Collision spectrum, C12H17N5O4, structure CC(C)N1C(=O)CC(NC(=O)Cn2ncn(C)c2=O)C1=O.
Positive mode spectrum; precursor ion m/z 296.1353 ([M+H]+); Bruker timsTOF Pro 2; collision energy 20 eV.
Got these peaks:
[112.051,1.00] (C4H6N3O+);[140.046,0.20] (C5H6N3O2+);[296.136,0.14] (C12H18N5O4+);[183.088,0.07] (C7H11N4O2+);[169.098,0.04] (C8H13N2O2+);
[278.126,0.04] (C12H16N5O3+);[209.067,0.03] (C8H9N4O3+);[157.073,0.03] (C5H9N4O2+)
